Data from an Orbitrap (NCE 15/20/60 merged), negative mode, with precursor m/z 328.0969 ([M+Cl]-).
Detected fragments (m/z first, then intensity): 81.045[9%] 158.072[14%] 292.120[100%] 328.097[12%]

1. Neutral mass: 293.1277
2. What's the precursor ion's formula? C16H15ClN5O-
3. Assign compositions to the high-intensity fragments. 292.120 C16H14N5O-; 158.072 C9H8N3-; 81.045 C4H5N2-
4. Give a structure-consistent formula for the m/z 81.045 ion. C4H5N2-
5. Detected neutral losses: ClH (hydrogen chloride) to 292.120
6. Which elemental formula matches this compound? C16H15N5O
7. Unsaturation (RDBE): 12
8. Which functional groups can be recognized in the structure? amide; pyridine; imidazole
9. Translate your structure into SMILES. Cc1nccn1-c1ccc(CNC(=O)c2cccnc2)cn1
